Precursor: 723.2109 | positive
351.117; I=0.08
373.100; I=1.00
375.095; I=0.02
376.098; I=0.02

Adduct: [2M+Na]+
Formula: C17H19FN2O3S
Instrument: Bruker timsTOF Pro 2
Collision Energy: 20 eV
Ccs: 247.4
